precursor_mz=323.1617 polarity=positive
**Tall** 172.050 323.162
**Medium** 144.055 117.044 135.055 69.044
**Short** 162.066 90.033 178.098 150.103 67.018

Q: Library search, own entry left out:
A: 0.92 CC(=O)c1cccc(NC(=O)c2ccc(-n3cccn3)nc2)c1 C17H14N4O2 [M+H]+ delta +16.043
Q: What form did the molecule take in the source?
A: [M+H]+
Q: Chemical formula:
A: C17H18N6O
Q: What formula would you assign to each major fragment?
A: 172.050 C9H6N3O+, 144.055 C8H6N3+, 135.055 C7H7N2O+, 117.044 C7H5N2+, 69.044 C3H5N2+
Q: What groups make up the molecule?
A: amide; pyridine; piperidine; pyrazole
Q: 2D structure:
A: O=C(c1ccc(-n2cccn2)nc1)N1CCCC(c2ccn[nH]2)C1
Q: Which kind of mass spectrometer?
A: Orbitrap ID-X
Q: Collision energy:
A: stepped or merged NCE 20/30/60
